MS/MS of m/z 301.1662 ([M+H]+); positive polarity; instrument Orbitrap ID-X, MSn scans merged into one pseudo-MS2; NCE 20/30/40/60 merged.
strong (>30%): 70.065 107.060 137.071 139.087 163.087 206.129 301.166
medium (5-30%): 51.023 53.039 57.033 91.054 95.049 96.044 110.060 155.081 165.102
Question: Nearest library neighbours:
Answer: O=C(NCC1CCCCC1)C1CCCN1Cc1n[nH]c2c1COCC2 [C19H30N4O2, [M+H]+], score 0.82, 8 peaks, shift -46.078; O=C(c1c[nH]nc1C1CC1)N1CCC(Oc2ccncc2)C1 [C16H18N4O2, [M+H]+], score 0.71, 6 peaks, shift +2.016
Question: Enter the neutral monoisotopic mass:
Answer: 300.1586
Question: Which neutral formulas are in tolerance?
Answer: C16H20N4O2 (+1.0 ppm), C12H25FO7 (+1.6 ppm), C10H26Cl2N6 (-2.3 ppm), C13H21FN4O3 (-2.8 ppm); 12 CHNOPSFCl formulas within 5 ppm
Question: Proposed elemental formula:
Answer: C16H20N4O2
Question: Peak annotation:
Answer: 206.129 C11H16N3O+; 163.087 C9H11N2O+; 139.087 C7H11N2O+; 137.071 C7H9N2O+; 110.060 C6H8NO+; 107.060 C6H7N2+; 96.044 C5H6NO+; 70.065 C4H8N+
Question: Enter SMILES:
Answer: c1cncc(OC2CCN(Cc3n[nH]c4c3COCC4)C2)c1
